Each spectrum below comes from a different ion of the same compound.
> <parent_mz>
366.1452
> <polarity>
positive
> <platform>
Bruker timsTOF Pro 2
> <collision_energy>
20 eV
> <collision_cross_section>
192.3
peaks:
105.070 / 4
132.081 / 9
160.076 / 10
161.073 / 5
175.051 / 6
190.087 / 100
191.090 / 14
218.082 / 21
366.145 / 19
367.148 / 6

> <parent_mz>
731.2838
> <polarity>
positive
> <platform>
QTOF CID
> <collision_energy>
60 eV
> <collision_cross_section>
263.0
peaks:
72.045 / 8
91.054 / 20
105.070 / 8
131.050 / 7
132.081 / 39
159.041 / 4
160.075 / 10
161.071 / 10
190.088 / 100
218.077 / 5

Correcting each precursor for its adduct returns 365.1379 from 366.1452 as [M+H]+, 365.1383 from 731.2838 as [2M+H]+.
- Elemental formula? C20H19N3O4
- Which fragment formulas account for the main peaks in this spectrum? from the [2M+H]+ precursor, 190.088 C11H12NO2+, 161.071 C9H9N2O+, 160.075 C10H10NO+, 132.081 C9H10N+, 91.054 C7H7+
- Structure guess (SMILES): COc1cccc(-c2noc(C3OCC(=O)N(C)C3c3ccccc3)n2)c1
